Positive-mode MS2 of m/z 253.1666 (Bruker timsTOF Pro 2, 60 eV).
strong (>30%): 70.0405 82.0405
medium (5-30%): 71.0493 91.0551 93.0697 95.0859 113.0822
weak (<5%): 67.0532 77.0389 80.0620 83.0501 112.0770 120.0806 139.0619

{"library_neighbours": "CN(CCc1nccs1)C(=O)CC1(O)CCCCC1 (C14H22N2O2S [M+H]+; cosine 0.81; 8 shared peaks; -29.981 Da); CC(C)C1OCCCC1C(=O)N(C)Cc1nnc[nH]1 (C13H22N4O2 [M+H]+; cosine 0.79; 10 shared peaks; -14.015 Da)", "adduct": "[M+H]+", "neutral_mass": "252.1586", "formula": "C12H20N4O2", "smiles": "c1(CN(C)C(=O)C2CCCOC2CC)nnc[nH]1"}
